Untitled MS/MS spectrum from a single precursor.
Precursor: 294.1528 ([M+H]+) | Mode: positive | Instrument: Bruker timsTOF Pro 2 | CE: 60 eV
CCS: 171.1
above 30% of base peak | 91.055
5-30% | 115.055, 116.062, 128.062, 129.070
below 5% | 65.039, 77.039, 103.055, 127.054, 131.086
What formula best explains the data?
C16H23NO2S
Functional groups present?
tertiary amine; benzene ring
Candidate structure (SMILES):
CC1(CS(C)(=O)=O)CN(CC2CC2c2ccccc2)C1
